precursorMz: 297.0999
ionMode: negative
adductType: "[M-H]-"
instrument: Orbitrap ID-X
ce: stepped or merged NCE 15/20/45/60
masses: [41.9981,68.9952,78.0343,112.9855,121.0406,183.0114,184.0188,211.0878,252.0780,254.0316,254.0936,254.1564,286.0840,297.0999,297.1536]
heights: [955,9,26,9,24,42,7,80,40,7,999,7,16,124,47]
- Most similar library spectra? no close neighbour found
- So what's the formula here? C15H14N4O3
- Parent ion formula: C15H13N4O3-
- Which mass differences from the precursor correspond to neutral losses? CHNO (isocyanic acid) to 254.0936
- Are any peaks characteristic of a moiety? 41.9981 = cyanate
- Groups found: amide, benzene ring, pyridine
- Please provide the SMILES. NC(=O)c1cccc(C(=O)NC(C(N)=O)c2ccccc2)n1
- Compound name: N2-[carbamoyl(phenyl)methyl]pyridine-2,6-dicarboxamide
